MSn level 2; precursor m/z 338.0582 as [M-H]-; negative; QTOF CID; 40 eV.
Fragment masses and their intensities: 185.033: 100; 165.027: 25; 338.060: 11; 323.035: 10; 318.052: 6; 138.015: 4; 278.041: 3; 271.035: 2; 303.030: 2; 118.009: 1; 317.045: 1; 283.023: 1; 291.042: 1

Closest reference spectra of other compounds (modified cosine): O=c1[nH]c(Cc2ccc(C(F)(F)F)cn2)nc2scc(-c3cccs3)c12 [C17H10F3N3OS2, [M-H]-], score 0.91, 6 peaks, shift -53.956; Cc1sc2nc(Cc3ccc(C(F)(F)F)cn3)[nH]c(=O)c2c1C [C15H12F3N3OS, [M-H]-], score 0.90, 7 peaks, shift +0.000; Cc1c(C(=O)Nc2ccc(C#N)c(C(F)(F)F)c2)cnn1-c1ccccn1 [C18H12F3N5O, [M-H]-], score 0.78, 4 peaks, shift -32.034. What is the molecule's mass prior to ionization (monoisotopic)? 339.0653. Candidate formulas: C15H12F3N3OS (+0.5 ppm), C13H15ClN5O2P (+0.8 ppm), C10H21ClF2NO3PS (+5.4 ppm), C9H15ClFN7O2S (-7.6 ppm), C7H13F4N5O4S (+9.0 ppm); 100 CHNOPSFCl formulas within 10 ppm. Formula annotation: C15H12F3N3OS. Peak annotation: 323.035 C14H8F3N3OS-, 318.052 C15H10F2N3OS-, 138.015 C7H2F2N-. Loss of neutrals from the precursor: CH3 (a methyl radical) to 323.035; FH (hydrogen fluoride) to 318.052. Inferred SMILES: CCc1cc2c(=O)[nH]c(Cc3ccc(C(F)(F)F)cn3)nc2s1.
